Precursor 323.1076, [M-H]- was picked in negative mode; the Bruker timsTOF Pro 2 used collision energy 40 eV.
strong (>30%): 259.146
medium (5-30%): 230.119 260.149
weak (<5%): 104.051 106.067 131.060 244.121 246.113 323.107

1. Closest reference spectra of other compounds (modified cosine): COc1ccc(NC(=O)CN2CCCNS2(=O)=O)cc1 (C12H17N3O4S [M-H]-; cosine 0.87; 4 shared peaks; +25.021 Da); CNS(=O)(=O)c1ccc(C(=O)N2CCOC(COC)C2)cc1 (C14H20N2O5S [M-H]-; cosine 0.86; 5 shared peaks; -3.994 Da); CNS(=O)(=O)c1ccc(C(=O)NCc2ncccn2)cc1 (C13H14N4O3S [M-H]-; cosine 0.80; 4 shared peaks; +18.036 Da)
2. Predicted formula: C15H20N2O4S
3. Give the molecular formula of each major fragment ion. 230.119 C14H16NO2-; 104.051 C7H6N-
4. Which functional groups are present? amide; sulfonamide; benzene ring; pyrrolidine
5. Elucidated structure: CNS(=O)(=O)c1ccc(C(=O)N2CCC3(CCOC3)C2)cc1
